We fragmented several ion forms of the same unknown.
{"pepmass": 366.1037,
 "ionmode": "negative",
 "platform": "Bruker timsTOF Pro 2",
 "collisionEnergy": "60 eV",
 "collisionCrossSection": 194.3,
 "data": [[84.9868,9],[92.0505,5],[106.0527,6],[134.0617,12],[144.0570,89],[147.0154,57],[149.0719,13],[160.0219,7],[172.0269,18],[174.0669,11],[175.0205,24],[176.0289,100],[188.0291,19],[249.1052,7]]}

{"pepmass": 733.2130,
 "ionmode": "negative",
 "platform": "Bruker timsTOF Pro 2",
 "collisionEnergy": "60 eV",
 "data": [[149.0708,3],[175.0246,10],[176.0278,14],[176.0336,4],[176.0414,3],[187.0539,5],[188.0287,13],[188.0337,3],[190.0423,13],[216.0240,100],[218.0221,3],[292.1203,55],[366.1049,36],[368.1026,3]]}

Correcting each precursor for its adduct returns 367.1110 from 366.1037 as [M-H]-; 367.1101 from 733.2130 as [2M-H]-.
{"formula": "C18H17N5O2S", "fragments": "from the [2M-H]- precursor, 216.0240 C10H6N3OS-; 149.0708 C8H9N2O-", "smiles": "CC(=O)Nc1ccc(NC(=O)CSc2nnc(-c3ccccc3)[nH]2)cc1"}
